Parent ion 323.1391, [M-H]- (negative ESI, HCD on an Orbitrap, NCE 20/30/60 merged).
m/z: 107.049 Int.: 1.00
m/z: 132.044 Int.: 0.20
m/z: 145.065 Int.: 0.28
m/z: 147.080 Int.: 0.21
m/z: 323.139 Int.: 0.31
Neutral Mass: 324.1474
Formula: C19H20N2O3
Smiles: N(NC(=O)COc1ccc(C)cc1)=C1CCOc2c(C)cccc21
